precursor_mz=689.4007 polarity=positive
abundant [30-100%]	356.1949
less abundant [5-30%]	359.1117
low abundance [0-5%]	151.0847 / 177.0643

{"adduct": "[2M+Na]+", "formula": "C18H27N3O3", "smiles": "CC(C)COc1ccccc1CNC(=O)NCC(=O)N1CCCC1", "instrument": "Bruker timsTOF Pro 2", "collision_energy": "stepped 20/40/60 eV", "ccs": "265.2"}
